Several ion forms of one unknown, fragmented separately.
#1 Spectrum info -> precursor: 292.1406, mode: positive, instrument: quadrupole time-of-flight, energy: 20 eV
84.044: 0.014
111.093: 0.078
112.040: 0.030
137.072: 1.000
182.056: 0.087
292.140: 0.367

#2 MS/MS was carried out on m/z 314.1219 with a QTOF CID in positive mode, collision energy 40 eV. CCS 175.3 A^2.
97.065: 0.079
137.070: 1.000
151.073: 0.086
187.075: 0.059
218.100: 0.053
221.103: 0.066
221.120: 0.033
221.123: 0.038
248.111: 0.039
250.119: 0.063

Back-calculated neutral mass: 291.1333 from 292.1406 as [M+H]+, 291.1327 from 314.1219 as [M+Na]+.
What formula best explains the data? C13H17N5O3. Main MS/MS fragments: from the [M+Na]+ precursor, 137.070 C7H9N2O+. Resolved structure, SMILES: Cc1nn(C)c(C)c1C(=O)N1CCOCC1c1ncon1.
